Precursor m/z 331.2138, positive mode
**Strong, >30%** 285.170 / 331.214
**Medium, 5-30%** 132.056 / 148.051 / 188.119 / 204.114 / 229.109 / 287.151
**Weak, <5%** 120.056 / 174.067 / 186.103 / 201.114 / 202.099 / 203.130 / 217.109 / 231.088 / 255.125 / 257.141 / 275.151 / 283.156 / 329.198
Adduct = [M+H]+
Candidate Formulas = C11H26N10S (+0.8 ppm), C17H31ClN2O2 (-2.7 ppm), C18H26N4O2 (+2.9 ppm), C17H30O6 (+6.9 ppm), C23H26N2 (-9.3 ppm); 19 CHNOPSFCl formulas within 10 ppm
Formula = C18H26N4O2
Fragments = 287.151 C15H19N4O2+; 285.170 C16H21N4O+; 229.109 C12H13N4O+; 204.114 C11H14N3O+; 188.119 C11H14N3+
Smiles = c1(C(CC)(CC)CO)nc(-c2ccc(N3CCCCC3)nc2)no1
Name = 2-ethyl-2-{3-[6-(piperidin-1-yl)pyridin-3-yl]-1,2,4-oxadiazol-5-yl}butan-1-ol
Instrument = Bruker timsTOF Pro 2
Collision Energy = stepped 20/40/60 eV
Ccs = 192.0
